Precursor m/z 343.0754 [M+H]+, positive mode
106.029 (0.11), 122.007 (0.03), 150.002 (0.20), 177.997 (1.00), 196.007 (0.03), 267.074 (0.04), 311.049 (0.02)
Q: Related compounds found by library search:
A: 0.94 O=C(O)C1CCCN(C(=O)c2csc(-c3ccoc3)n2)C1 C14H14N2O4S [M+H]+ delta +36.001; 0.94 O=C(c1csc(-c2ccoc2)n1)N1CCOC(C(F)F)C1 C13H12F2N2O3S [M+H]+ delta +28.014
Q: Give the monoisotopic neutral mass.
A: 342.0674
Q: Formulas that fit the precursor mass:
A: C17H11F5O2 (+0.6 ppm), C17H14N2O4S (+2.0 ppm), C9H18F3O8P (-3.0 ppm), C14H18N2O4S2 (-7.8 ppm), C12H12F2N6O2S (-8.6 ppm); 109 CHNOPSFCl formulas within 10 ppm
Q: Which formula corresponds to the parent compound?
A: C17H14N2O4S
Q: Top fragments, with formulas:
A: 177.997 C8H4NO2S+; 150.002 C7H4NOS+; 122.007 C6H4NS+
Q: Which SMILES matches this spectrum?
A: COC(=O)c1ccccc1N(C)C(=O)c1csc(-c2ccoc2)n1
Q: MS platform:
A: Bruker timsTOF Pro 2
Q: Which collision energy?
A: 40 eV
Q: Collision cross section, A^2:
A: 172.1
